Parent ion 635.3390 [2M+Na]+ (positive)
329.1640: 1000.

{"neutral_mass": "306.1744", "formula": "C17H23FN2O2", "instrument": "Bruker timsTOF Pro 2", "collision_energy": "60 eV", "ccs": "248.7"}
